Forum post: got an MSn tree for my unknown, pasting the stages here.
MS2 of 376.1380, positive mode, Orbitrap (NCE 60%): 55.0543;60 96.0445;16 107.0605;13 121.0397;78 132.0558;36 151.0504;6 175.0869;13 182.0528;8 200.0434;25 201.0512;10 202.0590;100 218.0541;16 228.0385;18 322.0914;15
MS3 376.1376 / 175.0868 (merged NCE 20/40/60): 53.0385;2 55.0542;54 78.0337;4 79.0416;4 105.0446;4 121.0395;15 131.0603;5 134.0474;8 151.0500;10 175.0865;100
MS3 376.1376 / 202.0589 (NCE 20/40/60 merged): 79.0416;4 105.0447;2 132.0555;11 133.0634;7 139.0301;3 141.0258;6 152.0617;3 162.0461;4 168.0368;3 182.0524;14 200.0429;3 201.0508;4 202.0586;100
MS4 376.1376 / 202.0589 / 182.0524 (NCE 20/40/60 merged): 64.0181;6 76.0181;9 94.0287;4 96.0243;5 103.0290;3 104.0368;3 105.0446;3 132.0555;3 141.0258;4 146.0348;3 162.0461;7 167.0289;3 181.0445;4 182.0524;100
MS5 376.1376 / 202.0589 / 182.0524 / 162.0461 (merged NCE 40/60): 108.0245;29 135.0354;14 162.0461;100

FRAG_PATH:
C18H17F3N5O+, minus C8H6F3N3 gives C10H11N2O+
C18H17F3N5O+, minus C10H10N2O gives C8H7F3N3+, minus FH gives C8H6F2N3+, minus FH gives C8H5FN3+
Fragmented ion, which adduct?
[M+H]+
What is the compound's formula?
C18H16F3N5O
Annotation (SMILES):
Cn1c(C(F)(F)F)nc2cncc(C(=O)N(CC3CC3)c3cccnc3)c21
